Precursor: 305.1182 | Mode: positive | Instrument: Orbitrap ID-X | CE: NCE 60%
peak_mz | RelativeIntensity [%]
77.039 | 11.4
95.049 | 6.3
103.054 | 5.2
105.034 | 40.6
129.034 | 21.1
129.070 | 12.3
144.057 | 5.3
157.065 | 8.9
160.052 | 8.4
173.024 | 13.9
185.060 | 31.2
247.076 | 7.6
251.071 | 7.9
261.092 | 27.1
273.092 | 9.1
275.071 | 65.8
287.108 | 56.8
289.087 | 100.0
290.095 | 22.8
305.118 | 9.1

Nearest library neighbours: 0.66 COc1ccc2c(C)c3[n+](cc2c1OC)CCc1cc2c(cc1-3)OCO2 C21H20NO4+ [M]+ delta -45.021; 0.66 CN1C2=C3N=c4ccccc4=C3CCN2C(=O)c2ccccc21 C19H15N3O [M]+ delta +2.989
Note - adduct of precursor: [M+H]+
Molecular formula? C20H16O3
Write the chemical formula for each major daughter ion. 290.095 C19H14O3+; 289.087 C19H13O3+; 287.108 C20H15O2+; 275.071 C18H11O3+; 273.092 C19H13O2+; 261.092 C18H13O2+; 185.060 C12H9O2+; 77.039 C6H5+
State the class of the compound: Pyranoflavonoids
Which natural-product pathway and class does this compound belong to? Shikimates and Phenylpropanoids > Flavonoids
Molecular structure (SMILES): O=c1cc(-c2ccccc2)oc2c3c(ccc12)OC(C)(C)C=C3
Exam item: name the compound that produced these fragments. 8,8-Dimethyl-2-phenyl-4H,8H-benzo(1,2-b:3,4-b')dipyran-4-one
Taxonomic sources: Lonchocarpus subglaucescens
